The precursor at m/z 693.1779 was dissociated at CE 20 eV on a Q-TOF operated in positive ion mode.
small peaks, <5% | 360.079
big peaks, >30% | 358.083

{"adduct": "[2M+Na]+", "formula": "C15H17N3O4S", "precursor_ion": "C30H34N6NaO8S2+", "fragments": "358.083 C15H17N3NaO4S+"}
